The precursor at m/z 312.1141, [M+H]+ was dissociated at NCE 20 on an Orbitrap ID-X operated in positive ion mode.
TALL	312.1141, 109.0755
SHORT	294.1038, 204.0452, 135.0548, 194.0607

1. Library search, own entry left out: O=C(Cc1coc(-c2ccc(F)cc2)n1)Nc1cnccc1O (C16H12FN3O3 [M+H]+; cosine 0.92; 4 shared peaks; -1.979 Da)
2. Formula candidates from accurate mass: C9H15F6N3O2 (-0.1 ppm), C17H14FN3O2 (-0.6 ppm), C10H11F2N9O (+4.4 ppm); 22 CHNOPSFCl formulas within 5 ppm
3. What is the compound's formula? C17H14FN3O2
4. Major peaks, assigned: 294.1038 C17H13FN3O+; 204.0452 C11H7FNO2+; 109.0755 C6H9N2+
5. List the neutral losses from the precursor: H2O (water) to 294.1038
6. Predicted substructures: amide, benzene ring, pyridine, aryl fluoride
7. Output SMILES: Cc1cccnc1NC(=O)Cc1cc(-c2ccccc2F)on1
